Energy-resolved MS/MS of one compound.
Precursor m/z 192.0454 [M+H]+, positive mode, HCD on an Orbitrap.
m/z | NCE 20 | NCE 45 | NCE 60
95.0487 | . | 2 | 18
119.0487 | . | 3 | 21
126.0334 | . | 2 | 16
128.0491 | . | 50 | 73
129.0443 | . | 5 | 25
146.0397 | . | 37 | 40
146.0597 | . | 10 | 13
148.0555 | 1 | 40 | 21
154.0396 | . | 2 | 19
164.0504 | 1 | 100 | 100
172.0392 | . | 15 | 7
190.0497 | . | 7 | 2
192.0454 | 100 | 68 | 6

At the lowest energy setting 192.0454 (C10H7FNO2+) is the base peak; at the highest, 164.0504 (C9H7FNO+) is.
Identify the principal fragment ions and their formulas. 172.0392 C10H6NO2+; 164.0504 C9H7FNO+; 148.0555 C9H7FN+; 146.0397 C9H5FN+; 128.0491 C9H6N+; 126.0334 C9H4N+
Which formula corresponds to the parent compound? C10H6FNO2
Structural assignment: O=C(O)c1cnc2c(F)cccc2c1
